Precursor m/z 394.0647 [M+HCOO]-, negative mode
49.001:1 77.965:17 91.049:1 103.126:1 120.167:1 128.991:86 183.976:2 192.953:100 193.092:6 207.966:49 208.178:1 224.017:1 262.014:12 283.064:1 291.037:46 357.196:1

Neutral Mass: 349.0663
Candidate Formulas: C10H11F3N7O2P (+0.3 ppm), C13H17ClFN3O3S (+0.5 ppm), C10H12FN5O8 (-1.4 ppm), C10H16F4N3O2PS (+8.0 ppm); 105 CHNOPSFCl formulas within 10 ppm
Formula: C13H17ClFN3O3S
Groups: sulfonamide, urea, benzene ring, piperidine, aryl fluoride, aryl chloride
Smiles: CNC(=O)NC1CCCN(S(=O)(=O)c2ccc(F)c(Cl)c2)C1
Instrument: Bruker timsTOF Pro 2
Collision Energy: 60 eV
Ccs: 177.9
